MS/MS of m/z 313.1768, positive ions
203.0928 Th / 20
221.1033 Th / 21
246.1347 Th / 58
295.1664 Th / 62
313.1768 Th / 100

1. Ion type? [M+H]+
2. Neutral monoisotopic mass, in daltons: 312.1699
3. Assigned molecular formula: C16H20N6O
4. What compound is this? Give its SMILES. Cc1nn(C)c(C)c1-c1cc(C(=O)NCCn2cccc2)[nH]n1
5. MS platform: Orbitrap ID-X
6. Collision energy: NCE 20
